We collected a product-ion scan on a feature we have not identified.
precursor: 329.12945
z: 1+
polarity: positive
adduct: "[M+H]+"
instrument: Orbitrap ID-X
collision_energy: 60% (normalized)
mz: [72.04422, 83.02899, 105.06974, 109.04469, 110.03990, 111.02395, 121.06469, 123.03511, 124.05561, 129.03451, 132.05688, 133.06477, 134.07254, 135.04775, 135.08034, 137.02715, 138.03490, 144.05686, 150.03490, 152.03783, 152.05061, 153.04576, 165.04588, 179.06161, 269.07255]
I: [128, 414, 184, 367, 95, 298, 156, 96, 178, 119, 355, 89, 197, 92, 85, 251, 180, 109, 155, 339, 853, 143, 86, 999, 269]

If [M+H]+ is correct, the neutral compound is 329.12945 - 1.0073 = 328.1222 Da.
Of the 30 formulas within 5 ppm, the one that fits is C18H17FN2O3 (-0.4 ppm, RDBE 11).
Fragment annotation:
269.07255 C15H10FN2O2+, loss of C3H8O
179.06161 C9H8FN2O+, loss of C9H10O2
152.03783 C7H5FN2O+, loss of C11H13O2
137.02715 C7H4FNO+, loss of C11H14NO2
134.07254 C9H10O+, loss of C9H8FN2O2
132.05688 C9H8O+, loss of C9H10FN2O2
109.04469 C7H6F+, loss of C11H12N2O3; fluorobenzyl
These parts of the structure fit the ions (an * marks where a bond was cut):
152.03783 *N(*)c1nc2ccc(F)cc2o1
137.02715 *c1nc2ccc(F)cc2o1
134.07254 *CC(*)c1ccc(OC)cc1
132.05688 *CC(*)c1ccc(OC)cc1
The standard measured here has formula C18H17FN2O3 and structure COc1ccc(C2CN(c3nc4ccc(F)cc4o3)CCO2)cc1.
